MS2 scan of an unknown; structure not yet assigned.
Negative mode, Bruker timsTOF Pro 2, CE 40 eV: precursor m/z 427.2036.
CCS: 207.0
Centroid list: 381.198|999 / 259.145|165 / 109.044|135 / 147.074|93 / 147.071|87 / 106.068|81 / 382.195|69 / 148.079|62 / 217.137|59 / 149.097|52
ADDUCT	[M+HCOO]-
FORMULA	C23H27FN2O2
SMILES	CC(=O)Nc1ccc(CC(=O)N(CCc2ccc(F)cc2)C2CCCC2)cc1
